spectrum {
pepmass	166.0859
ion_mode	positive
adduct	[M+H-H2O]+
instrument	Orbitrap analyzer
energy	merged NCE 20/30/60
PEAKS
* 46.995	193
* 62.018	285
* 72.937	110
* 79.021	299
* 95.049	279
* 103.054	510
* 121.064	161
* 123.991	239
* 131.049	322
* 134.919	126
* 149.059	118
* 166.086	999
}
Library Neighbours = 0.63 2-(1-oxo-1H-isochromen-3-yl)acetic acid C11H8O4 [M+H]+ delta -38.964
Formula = C9H13NO3
Fragments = 149.059 C9H9O2+, 131.049 C9H7O+, 121.064 C8H9O+, 103.054 C8H7+, 95.049 C6H7O+
Smiles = CC(N)C(O)c1ccc(O)c(O)c1
Name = levonordefrin
